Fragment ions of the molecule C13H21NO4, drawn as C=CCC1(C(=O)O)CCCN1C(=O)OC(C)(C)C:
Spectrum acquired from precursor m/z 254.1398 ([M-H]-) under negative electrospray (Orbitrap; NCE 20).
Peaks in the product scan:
41.9980 [13] <CNO->
73.0652 [15] <C4H9O->
108.0813 [12] <C7H10N->
136.0762 [75] <C8H10NO->
154.0869 [13] <C8H12NO2->
180.0661 [20] <C9H10NO3->
254.1396 [100] <C13H20NO4->
